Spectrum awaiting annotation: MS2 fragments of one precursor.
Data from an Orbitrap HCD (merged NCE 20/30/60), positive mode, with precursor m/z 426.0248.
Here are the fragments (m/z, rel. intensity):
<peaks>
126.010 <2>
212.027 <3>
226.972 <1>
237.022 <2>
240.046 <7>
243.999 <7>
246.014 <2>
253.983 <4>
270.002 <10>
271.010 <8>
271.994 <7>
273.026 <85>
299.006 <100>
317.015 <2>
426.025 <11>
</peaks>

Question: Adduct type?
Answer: [M+H]+
Question: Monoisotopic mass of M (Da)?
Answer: 425.0172
Question: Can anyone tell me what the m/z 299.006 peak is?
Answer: C13H7N4OS2+
Question: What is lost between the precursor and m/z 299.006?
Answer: C6H6ClN
Question: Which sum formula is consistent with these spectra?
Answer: C19H12ClN5OS2
Question: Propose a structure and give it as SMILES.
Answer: N#Cc1c(N)nc2sc(C(=O)Nc3ccc(Cl)cc3)c(N)c2c1-c1cccs1
